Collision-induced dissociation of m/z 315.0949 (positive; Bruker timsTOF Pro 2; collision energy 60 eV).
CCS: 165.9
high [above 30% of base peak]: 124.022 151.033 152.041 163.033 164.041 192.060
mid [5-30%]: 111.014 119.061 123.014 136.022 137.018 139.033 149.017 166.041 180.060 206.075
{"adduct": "[M+H]+", "neutral_mass": "314.0871", "candidate_formulas": "C18H16FO2P (+1.4 ppm), C12H18N4O2S2 (+1.6 ppm), C12H18F3O4P (-5.9 ppm), C10H17F3N4S2 (+9.4 ppm); 65 CHNOPSFCl formulas within 10 ppm", "formula": "C12H18N4O2S2", "fragments": "192.060 C9H10N3S+, 164.041 C8H8N2S+, 163.033 C8H7N2S+, 151.033 C7H7N2S+, 149.017 C7H5N2S+", "name": "N-[2-({2,5-dimethylthieno[2,3-d]pyrimidin-4-yl}amino)ethyl]ethane-1-sulfonamide", "smiles": "CCS(=O)(=O)NCCNc1nc(C)nc2scc(C)c12"}
